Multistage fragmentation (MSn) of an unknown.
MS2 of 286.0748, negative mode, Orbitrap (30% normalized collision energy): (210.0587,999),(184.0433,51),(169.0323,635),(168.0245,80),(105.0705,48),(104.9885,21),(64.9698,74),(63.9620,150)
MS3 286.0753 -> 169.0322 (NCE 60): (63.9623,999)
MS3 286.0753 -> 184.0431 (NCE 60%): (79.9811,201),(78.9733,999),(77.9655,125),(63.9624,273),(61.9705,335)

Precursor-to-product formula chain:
C12H16NO5S- -(C4H7NO3)-> C8H9O2S-
C12H16NO5S- -(C4H6O3)-> C8H10NO2S-
PRECURSOR_TYPE: [M-H]-
Formula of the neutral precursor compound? C12H17NO5S
Tentative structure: COCC(NS(=O)(=O)c1ccc(C)cc1C)C(=O)O
